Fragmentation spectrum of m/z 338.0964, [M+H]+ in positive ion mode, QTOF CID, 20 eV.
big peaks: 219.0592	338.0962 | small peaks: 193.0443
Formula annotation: C18H15N3O2S. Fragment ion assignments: 219.0592 C11H11N2OS+. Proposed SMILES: c1(OCCn2nc(-c3ccc(C)s3)ccc2=O)ccc(C#N)cc1.
